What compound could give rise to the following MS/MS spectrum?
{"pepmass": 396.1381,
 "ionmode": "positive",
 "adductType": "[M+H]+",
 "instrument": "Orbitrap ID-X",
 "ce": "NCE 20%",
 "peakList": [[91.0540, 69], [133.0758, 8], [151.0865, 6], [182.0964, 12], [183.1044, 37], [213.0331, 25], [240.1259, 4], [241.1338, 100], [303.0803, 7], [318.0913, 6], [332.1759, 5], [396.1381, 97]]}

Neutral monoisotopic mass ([M+H]+): 396.1381 - 1.0073 = 395.1308 Da
Taking C21H21N3O3S from the 68 candidates at 5 ppm (+1.2 ppm error, RDBE 13).
Major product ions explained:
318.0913 C15H16N3O3S+, loss of benzene (C6H6)
303.0803 C15H15N2O3S+, loss of C6H7N
213.0331 C8H9N2O3S+, loss of C13H13N
182.0964 C13H12N+, loss of C8H10N2O3S
151.0865 C8H11N2O+, loss of C13H11NO2S
133.0758 C8H9N2+, loss of C13H13NO3S
91.0540 C7H7+, loss of C14H15N3O3S; benzyl/tropylium
Annotation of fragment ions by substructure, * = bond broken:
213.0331 *S(=O)(=O)c1cc2n(c1)CCCNC2=O
182.0964 *N(Cc1ccccc1)c1ccccc1
151.0865 *c1cc2n(c1)CCCNC2=O
91.0540 *Cc1ccccc1
Which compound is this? N-BENZYL-1-OXO-N-PHENYL-1H,2H,3H,4H,5H-PYRROLO[1,2-A][1,4]DIAZEPINE-8-SULFONAMIDE, C21H21N3O3S, SMILES O=C1NCCCn2cc(S(=O)(=O)N(Cc3ccccc3)c3ccccc3)cc21.
